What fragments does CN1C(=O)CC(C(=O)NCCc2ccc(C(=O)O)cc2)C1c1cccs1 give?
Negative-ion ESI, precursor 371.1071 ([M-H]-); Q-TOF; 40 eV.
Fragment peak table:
91.055=44(C7H7-) 98.025=150(C4H4NO2-) 123.028=438(C7H7S-) 131.039=180 135.045=101(C8H7O2-) 146.061=999(C9H8NO-) 165.024=39 166.032=53(C8H8NOS-) 180.050=931(C9H10NOS-) 189.068=94 202.088=89(C12H12NO2-) 270.096=53(C16H16NOS-)
CCS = 187.1
